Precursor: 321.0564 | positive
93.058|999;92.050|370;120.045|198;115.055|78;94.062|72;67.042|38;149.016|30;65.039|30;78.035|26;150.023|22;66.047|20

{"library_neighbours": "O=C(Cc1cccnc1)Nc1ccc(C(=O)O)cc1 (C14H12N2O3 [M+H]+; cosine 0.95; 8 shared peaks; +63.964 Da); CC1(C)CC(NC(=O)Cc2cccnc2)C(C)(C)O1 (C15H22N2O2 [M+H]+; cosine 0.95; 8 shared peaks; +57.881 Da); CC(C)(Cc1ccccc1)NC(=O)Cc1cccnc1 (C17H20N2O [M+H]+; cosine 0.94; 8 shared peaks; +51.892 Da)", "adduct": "[M+H]+", "neutral_mass": "320.0483", "candidate_formulas": "C16H14Cl2N2O (+2.5 ppm), C14H18ClFOS2 (+6.1 ppm), C12H14FO7P (+9.4 ppm), C9H13N4O7P (-9.6 ppm); 96 CHNOPSFCl formulas within 10 ppm", "formula": "C16H14Cl2N2O", "fragments": "120.045 C7H6NO+; 93.058 C6H7N+; 92.050 C6H6N+", "smiles": "O=C(Cc1cccnc1)NC1(c2ccc(Cl)c(Cl)c2)CC1", "instrument": "Bruker timsTOF Pro 2", "collision_energy": "60 eV", "ccs": "172.0"}
